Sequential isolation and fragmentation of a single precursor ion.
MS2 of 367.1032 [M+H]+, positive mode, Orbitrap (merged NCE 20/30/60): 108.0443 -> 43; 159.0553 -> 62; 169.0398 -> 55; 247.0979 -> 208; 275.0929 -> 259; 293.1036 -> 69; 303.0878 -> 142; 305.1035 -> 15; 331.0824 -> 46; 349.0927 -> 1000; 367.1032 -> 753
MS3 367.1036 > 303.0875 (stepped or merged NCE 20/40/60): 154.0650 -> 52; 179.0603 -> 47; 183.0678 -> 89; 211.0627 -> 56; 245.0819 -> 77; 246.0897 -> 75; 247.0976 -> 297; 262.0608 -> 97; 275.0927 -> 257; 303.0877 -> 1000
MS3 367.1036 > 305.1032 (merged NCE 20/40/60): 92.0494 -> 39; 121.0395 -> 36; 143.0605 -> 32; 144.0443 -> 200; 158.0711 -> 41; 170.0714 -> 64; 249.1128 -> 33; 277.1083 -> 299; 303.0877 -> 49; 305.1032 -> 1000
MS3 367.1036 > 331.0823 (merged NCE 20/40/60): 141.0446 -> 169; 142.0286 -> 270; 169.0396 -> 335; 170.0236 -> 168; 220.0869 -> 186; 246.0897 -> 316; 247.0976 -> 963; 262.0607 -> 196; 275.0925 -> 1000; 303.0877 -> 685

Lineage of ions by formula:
C18H15N4O5+ -(CH4O3)-> C17H11N4O2+
C18H15N4O5+ -(CH2O3)-> C17H13N4O2+
C18H15N4O5+ -(H4O2)-> C18H11N4O3+
Formula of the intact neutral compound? C18H14N4O5. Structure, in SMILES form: O=C(O)c1cccc(Nc2nccc(Nc3ccc(O)c(C(=O)O)c3)n2)c1.
